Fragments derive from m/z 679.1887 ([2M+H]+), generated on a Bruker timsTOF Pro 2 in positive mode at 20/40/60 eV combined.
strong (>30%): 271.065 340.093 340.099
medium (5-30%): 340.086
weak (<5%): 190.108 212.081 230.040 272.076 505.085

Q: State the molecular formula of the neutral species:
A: C15H13N7OS
Q: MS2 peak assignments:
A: 340.099 C15H14N7OS+; 271.065 C13H11N4OS+
Q: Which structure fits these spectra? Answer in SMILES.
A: c1ccccc1-n1ncc2c(=O)[nH]c(SCCn3cncn3)nc21
Q: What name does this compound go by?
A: 1-phenyl-6-{[2-(1H-1,2,4-triazol-1-yl)ethyl]sulfanyl}-1H,4H,5H-pyrazolo[3,4-d]pyrimidin-4-one
